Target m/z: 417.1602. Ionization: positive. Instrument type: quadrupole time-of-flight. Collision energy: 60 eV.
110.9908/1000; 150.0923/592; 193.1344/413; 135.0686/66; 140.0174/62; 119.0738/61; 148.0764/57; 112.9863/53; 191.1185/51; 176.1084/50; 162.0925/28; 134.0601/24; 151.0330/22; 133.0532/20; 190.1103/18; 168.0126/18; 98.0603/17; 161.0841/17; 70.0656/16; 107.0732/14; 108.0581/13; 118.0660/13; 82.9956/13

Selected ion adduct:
[M+H]+
If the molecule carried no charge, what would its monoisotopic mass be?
416.1518
Based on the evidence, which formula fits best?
C20H24N4O4S
Elucidated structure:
C1CN(C(=O)CNC(=O)CNC(=O)c2cccs2)CCN1c1cccc(OC)c1
